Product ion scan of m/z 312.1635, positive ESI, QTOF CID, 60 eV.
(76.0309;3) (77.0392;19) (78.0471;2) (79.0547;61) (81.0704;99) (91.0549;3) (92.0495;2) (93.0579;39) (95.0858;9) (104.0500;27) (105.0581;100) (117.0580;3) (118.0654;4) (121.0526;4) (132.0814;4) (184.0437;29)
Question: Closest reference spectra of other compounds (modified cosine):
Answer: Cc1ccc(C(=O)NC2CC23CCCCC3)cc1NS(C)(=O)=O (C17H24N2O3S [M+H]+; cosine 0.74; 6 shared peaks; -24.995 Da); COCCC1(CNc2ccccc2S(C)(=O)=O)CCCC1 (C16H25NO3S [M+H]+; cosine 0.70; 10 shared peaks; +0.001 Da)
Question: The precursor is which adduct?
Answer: [M+H]+
Question: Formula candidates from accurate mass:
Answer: C16H25NO3S (+2.3 ppm), C11H26ClN5OS (+5.0 ppm), C14H22FN5S (-5.7 ppm), C13H29NO3S2 (-8.6 ppm), C13H27Cl2N3O (+10.0 ppm); 23 CHNOPSFCl formulas within 10 ppm
Question: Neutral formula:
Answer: C16H25NO3S
Question: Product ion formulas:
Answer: 184.0437 C8H10NO2S+, 105.0581 C7H7N+, 93.0579 C6H7N+, 81.0704 C6H9+, 79.0547 C6H7+
Question: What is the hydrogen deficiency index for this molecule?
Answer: 5
Question: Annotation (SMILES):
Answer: CS(=O)(=O)c1ccc(NCCCC2CCCCC2O)cc1
